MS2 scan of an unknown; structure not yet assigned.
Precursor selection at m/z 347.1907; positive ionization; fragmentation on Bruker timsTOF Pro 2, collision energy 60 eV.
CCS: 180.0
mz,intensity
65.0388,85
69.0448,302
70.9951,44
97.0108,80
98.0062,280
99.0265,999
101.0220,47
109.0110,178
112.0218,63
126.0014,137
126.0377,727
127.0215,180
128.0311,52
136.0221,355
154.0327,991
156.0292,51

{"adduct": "[M+H]+", "formula": "C18H26N4OS", "smiles": "C1CC(CCCn2ccnc2)CCN1C(=O)c1scnc1C(C)C"}
